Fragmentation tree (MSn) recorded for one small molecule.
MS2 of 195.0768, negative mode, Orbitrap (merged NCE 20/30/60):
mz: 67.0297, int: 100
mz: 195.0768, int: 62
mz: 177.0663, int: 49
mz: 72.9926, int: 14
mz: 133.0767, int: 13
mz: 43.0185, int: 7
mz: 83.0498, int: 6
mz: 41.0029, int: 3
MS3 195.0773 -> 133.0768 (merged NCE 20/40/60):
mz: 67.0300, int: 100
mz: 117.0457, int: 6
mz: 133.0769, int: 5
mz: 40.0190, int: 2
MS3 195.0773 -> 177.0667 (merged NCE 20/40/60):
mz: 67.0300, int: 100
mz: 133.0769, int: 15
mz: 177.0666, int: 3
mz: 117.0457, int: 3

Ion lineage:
C9H11N2O3- -(CH2O3)-> C8H9N2-
C9H11N2O3- -(H2O)-> C9H9N2O2-
{"adduct": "[M-H]-", "formula": "C9H12N2O3", "smiles": "O=C(O)C1CCC(Cn2ccnc2)O1"}
